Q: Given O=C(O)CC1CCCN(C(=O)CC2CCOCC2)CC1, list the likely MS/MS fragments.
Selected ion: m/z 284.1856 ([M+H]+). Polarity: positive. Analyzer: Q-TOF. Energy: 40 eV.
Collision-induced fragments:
mz,intensity
67.054,13
79.054,12
81.070,32
83.049,64
93.071,7
95.086,66
96.081,100
98.097,15
99.081,15
110.060,5
110.097,6
123.081,23
138.092,69
140.108,73
142.087,20
156.102,5
158.118,85
166.086,19
266.173,15
284.185,5
CCS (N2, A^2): 164.0
